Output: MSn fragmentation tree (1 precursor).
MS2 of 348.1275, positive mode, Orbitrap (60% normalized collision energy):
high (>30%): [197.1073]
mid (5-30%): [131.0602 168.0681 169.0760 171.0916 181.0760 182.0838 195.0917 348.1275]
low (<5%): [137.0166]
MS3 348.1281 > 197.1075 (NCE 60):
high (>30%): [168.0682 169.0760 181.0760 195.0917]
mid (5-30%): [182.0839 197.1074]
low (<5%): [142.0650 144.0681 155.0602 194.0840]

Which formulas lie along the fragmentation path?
C19H18N5S+ -(C6H5N3S)-> C13H13N2+
- Adduct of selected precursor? [M+H]+
- Deduce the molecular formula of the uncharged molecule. C19H17N5S
- Output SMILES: c1cnc2nc(C3CCN(c4nc5cnccc5s4)CC3)ccc2c1
